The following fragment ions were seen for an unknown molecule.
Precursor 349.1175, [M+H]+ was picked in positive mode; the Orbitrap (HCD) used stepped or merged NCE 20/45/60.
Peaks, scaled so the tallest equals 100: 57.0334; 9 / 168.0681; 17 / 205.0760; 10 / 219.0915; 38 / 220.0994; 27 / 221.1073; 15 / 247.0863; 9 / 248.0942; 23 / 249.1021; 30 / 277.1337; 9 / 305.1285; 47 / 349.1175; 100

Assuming [M+H]+, subtracting the adduct gives 349.1175 - 1.0073 = 348.1102 Da for the neutral.
Filtering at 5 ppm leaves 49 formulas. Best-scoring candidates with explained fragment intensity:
C10H14F2N8O4 -1.1 ppm, 96%
C12H17F5N2O4 -1.8 ppm, 93%
C20H16N2O4 -2.3 ppm, 100%
C11H18FN6O4P -2.6 ppm, 90%
C13H21F4O4P -3.3 ppm, 93%
In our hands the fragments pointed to C20H16N2O4: -2.3 ppm, RDBE 14.
Sub-formulas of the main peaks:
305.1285 C19H17N2O2+, loss of carbon dioxide (CO2)
249.1021 C16H13N2O+, loss of C4H4O3
248.0942 C16H12N2O+, loss of C4H5O3
221.1073 C15H13N2+, loss of C5H4O4
220.0994 C15H12N2+, loss of C5H5O4
219.0915 C15H11N2+, loss of C5H6O4
205.0760 C14H9N2+, loss of C6H8O4
Compound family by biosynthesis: Alkaloids > Tryptophan alkaloids > Pyrroloquinoline alkaloids
Result: camptothecin | C20H16N2O4 | CCC1(O)C(=O)OCc2c1cc1n(c2=O)Cc2cc3ccccc3nc2-1
